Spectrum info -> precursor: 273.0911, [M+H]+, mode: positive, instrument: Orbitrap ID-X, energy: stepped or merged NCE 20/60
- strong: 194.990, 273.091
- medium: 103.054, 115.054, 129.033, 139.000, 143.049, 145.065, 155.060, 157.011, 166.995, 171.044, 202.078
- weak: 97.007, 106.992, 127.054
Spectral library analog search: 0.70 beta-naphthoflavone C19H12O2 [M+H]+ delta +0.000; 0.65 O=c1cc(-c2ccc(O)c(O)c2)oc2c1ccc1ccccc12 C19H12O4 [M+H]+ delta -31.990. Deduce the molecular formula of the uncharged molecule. C19H12O2. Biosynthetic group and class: Shikimates and Phenylpropanoids; Flavonoids. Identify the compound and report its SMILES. O=c1cc(-c2ccccc2)oc2c1ccc1ccccc12. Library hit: alpha-Naphthoflavone. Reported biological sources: Rhaponticum repens.
